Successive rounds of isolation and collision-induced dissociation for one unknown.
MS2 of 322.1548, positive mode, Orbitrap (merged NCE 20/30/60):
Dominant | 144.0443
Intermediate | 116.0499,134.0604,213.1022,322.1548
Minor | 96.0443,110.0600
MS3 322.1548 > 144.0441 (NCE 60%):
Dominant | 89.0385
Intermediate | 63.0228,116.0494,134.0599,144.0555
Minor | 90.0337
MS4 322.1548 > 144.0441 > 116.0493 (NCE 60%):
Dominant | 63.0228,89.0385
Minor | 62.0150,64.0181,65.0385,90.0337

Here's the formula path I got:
C19H20N3O2+ -(C10H14N2O)-> C9H6NO+ -(CO)-> C8H6N+
{"adduct": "[M+H]+", "formula": "C19H19N3O2", "smiles": "c1c(C(=O)N2CCC(Oc3ccc(C)cn3)C2)ccc2cc[nH]c12"}
